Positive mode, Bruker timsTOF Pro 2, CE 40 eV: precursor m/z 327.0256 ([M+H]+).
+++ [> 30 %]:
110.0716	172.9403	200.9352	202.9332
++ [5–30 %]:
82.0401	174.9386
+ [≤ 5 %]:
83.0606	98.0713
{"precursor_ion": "C12H13BrFN4O+", "formula": "C12H12BrFN4O", "rdbe": "8", "smiles": "CCn1cnnc1CNC(=O)c1cc(F)cc(Br)c1"}
